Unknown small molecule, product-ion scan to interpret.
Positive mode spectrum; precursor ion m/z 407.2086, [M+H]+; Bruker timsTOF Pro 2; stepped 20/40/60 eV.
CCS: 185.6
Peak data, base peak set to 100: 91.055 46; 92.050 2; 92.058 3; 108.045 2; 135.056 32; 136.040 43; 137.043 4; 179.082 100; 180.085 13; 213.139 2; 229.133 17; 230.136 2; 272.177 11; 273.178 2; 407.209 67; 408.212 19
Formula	C23H26N4O3
Groups	amide; benzene ring; pyridine; morpholine; pyrazole
Smiles	Cc1cc(=O)c(C(=O)N2CCOCC2c2c(C)nn(Cc3ccccc3)c2C)c[nH]1
